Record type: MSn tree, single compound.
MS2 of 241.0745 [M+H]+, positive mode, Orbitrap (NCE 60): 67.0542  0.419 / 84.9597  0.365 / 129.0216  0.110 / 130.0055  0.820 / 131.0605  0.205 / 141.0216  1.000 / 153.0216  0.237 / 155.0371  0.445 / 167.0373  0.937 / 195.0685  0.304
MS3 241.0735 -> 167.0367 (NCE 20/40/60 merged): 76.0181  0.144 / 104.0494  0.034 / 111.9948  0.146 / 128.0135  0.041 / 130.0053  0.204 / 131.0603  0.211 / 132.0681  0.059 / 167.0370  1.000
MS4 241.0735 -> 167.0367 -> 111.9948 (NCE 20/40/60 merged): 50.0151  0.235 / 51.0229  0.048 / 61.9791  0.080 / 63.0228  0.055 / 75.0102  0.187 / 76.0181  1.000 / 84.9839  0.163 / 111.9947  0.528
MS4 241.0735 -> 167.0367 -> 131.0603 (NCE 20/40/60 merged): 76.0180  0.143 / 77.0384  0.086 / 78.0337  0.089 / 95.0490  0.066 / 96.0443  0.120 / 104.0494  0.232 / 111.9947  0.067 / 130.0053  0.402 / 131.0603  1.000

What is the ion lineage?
C11H14ClN2O2+ -(C3H6O2)-> C8H8ClN2+ -(C3H5N)-> C5H3ClN+
C11H14ClN2O2+ -(C3H6O2)-> C8H8ClN2+ -(ClH)-> C8H7N2+
What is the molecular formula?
C11H13ClN2O2
Suggested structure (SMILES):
O=C(O)C1CCCN(c2ncccc2Cl)C1
Name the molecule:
1-(3-chloropyridin-2-yl)piperidine-3-carboxylic acid
